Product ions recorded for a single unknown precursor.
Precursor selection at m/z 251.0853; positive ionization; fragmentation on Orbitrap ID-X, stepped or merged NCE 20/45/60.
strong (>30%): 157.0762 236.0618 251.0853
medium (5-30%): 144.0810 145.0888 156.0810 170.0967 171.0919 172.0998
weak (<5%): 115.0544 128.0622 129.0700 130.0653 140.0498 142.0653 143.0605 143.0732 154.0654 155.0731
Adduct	[M+H]+
Neutral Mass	250.0776
Precursor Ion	C12H15N2O2S+
Fragments	236.0618 C11H12N2O2S+; 170.0967 C12H12N+; 156.0810 C11H10N+
Neutral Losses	CH3 (a methyl radical) to 236.0618
Formula	C12H14N2O2S
Rdbe	7
Class	Benzenoids > Naphthalenes > Naphthalene sulfonic acids and derivatives
Groups	aniline nitrogen; sulfonamide; benzene ring
Smiles	CN(C)c1cccc2c(S(N)(=O)=O)cccc12
Name	Dansylamide
